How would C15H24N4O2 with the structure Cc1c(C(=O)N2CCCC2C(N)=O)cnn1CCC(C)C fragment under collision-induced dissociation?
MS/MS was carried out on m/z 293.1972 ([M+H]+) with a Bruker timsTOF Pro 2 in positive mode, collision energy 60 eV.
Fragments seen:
       MZ Rel. Int. Annotation
   70.065         8    C4H8N+
   82.029         6   C4H4NO+
  109.040       100  C5H5N2O+
